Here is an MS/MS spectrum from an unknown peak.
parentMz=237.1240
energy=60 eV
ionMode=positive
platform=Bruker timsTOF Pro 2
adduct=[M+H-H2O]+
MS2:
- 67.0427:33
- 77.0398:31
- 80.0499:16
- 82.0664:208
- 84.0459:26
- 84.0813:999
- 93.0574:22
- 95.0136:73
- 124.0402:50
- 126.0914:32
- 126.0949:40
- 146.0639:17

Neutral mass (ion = [M+H-H2O]+): 237.1240 + 17.0033 = 254.1273 Da.
Neutral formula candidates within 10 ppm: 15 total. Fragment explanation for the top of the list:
C9H19FN2O5 -2.0 ppm, 94%
C12H18N2O4 +2.5 ppm, 96%
C7H19ClN6O2 +5.9 ppm, 92%
Preferred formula C12H18N2O4 -- +2.5 ppm, RDBE 5, strongest fragment support.
Explaining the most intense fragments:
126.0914 C7H12NO+, loss of C5H5NO2
124.0402 C6H6NO2+, loss of C6H11NO
95.0136 C5H3O2+, loss of C7H14N2O
84.0813 C5H10N+, loss of C7H7NO3; tetrahydropyridinium (piperidine type)
82.0664 C5H8N+, loss of C7H9NO3
67.0427 C4H5N+, loss of C8H12NO3
Result: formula C12H18N2O4, SMILES CC(=O)NC1CCCN(C(=O)C2CC2C(=O)O)C1
